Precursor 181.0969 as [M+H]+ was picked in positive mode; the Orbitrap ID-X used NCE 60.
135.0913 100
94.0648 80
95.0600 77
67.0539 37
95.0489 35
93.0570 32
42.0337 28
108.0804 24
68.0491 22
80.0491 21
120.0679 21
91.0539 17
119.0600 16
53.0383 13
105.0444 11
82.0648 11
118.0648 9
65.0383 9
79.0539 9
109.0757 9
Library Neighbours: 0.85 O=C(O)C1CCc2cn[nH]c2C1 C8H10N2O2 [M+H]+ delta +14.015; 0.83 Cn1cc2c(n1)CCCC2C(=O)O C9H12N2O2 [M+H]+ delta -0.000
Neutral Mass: 180.0899
Candidate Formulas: C9H12N2O2 (-1.4 ppm), C4H13ClN6 (+3.3 ppm)
Formula: C9H12N2O2
Precursor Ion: C9H13N2O2+
Neutral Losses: CH2O2 (formic acid (or H2O + CO)) to 135.0913
Smiles: Cn1ncc2c1CC(C(=O)O)CC2
